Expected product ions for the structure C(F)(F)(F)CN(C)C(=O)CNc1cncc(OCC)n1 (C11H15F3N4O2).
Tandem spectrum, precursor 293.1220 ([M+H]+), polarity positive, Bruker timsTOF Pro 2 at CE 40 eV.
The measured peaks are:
95.024[4] [C4H3N2O+]|96.056[7] [C4H6N3+]|124.051[100] [C5H6N3O+]|152.046[9] [C6H6N3O2+]|152.082[6] [C7H10N3O+]
CCS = 166.5
